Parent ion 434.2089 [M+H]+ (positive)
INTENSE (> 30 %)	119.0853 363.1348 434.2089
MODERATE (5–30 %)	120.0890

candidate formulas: C19H35ClF3NO2S (-3.0 ppm), C25H27N3O4 (+3.4 ppm), C18H37Cl2NO6 (+4.2 ppm); 63 CHNOPSFCl formulas within 5 ppm
formula: C25H27N3O4
smiles: CCC1(O)C(=O)OCc2c1cc1n(c2=O)Cc2c-1nc1ccccc1c2CCNC(C)C
name: Belotecan
instrument: Orbitrap ID-X
collision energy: 20% (normalized)
